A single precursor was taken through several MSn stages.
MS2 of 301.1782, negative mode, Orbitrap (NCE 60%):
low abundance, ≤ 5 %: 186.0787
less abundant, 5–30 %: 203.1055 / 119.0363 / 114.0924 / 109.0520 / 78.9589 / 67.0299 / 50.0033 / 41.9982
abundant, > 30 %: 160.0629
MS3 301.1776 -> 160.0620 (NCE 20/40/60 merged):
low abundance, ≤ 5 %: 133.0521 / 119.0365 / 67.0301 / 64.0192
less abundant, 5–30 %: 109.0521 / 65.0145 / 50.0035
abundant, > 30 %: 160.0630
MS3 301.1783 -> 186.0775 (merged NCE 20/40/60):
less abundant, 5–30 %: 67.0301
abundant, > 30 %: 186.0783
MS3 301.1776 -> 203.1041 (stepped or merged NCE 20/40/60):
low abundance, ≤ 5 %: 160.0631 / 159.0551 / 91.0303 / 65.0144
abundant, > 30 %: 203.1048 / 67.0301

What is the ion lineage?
C15H21N6O- -(C8H15NO)-> C7H6N5-
C15H21N6O- -(C6H13NO)-> C9H8N5-
C15H21N6O- -(C6H10O)-> C9H11N6-
Adduct: [M-H]-
Formula: C15H22N6O
Smiles: CCC(CC)C(=O)NCCNc1ccc(-n2cccn2)nn1
